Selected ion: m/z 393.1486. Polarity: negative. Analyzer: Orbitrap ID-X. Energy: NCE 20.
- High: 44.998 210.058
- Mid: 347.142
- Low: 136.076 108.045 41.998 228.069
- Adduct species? [M+HCOO]-
- Write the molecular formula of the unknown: C18H24N2O3S
- Major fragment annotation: 347.142 C18H23N2O3S-
- Neutral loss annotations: CH2O2 (formic acid from the adduct) to 347.142
- Contained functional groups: alcohol; urea; benzene ring; thiophene
- Please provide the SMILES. CCOc1ccccc1NC(=O)NCCC(CCO)c1cccs1
